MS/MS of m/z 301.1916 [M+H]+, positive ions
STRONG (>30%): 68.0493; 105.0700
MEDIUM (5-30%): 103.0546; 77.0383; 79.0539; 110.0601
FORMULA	C18H24N2O2
PRECURSOR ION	C18H25N2O2+
DIAGNOSTIC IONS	77.0383 = phenyl
RDBE	8
SMILES	Cc1noc(C)c1CN(CCc1ccccc1)C1CCOC1
INSTRUMENT	Bruker timsTOF Pro 2
COLLISION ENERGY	60 eV
CCS	166.5
